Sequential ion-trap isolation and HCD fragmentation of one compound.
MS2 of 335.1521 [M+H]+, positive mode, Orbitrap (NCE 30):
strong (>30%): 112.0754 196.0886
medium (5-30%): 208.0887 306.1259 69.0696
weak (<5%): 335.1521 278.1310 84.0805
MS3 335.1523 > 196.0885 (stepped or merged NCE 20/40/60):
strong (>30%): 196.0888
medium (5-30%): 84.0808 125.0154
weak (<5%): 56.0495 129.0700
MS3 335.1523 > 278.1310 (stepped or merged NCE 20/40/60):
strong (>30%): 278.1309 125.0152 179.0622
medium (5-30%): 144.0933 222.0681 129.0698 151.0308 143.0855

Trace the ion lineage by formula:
C18H24ClN2O2+ -(C7H9NO2)-> C11H15ClN+
C18H24ClN2O2+ -(C2H3NO)-> C16H21ClNO+
What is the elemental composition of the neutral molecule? C18H23ClN2O2
SMILES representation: CC1(C(=O)N2CCC(c3cccc(Cl)c3)CC2)CCC(=O)NC1
